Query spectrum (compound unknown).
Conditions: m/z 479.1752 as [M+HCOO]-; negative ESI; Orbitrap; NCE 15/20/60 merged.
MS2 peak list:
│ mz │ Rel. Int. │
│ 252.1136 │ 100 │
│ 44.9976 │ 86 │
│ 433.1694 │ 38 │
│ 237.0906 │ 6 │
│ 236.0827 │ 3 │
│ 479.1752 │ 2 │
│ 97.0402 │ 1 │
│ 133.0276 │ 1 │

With [M+HCOO]- as the ion type, we get M = 479.1752 - 44.9982 = 434.1770.
Taking C24H26N4O2S from the 94 candidates at 5 ppm (-1.5 ppm error, RDBE 14).
Consistent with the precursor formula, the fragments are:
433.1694 C24H25N4O2S-, loss of formic acid from the adduct (CH2O2)
252.1136 C15H14N3O-, loss of C10H13NO3S
Putative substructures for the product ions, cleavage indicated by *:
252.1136 *n1ccn2nc(-c3ccc(C(C)C)cc3)cc2c1=O
Answer: C24H26N4O2S, CC(C)c1ccc(-c2cc3c(=O)n(CCC(=O)NCCc4cccs4)ccn3n2)cc1
